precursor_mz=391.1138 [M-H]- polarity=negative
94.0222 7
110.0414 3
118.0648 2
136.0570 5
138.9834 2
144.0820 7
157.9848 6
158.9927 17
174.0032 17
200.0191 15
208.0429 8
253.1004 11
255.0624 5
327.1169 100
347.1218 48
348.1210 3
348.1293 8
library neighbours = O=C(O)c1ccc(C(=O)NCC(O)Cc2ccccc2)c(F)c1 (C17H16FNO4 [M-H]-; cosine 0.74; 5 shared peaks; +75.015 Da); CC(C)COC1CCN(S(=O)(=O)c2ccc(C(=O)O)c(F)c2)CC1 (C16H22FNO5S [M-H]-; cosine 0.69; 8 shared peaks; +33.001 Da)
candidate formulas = C27H17FO2 (-0.5 ppm), C21H25ClO3S (-0.6 ppm), C19H21FN2O4S (+1.2 ppm), C11H20N8O6S (-4.0 ppm), C16H23ClF2N4OS (-9.8 ppm); 161 CHNOPSFCl formulas within 10 ppm
formula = C19H21FN2O4S
precursor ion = C19H20FN2O4S-
fragments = 347.1218 C18H20FN2O2S-, 327.1169 C18H19N2O2S-, 200.0191 C8H7FNO2S-, 174.0032 C6H5FNO2S-, 158.9927 C6H4FO2S-
smiles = O=C(O)c1ccc(S(=O)(=O)NC2CCN(Cc3ccccc3)CC2)cc1F
instrument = Bruker timsTOF Pro 2
collision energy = 40 eV
ccs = 214.7
